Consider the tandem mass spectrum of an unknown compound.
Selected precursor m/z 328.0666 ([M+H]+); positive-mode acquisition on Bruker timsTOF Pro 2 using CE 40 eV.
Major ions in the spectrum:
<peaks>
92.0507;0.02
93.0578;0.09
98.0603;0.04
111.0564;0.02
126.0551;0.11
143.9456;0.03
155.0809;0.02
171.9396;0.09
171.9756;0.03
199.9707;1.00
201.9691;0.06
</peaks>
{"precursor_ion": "C13H19BrN3O2+", "formula": "C13H18BrN3O2", "smiles": "CCn1cc(Br)cc1C(=O)N1CCOC2CNCC21", "name": "2-[(4aR,7aS)-octahydropyrrolo[3,4-b][1,4]oxazine-4-carbonyl]-4-bromo-1-ethyl-1H-pyrrole"}
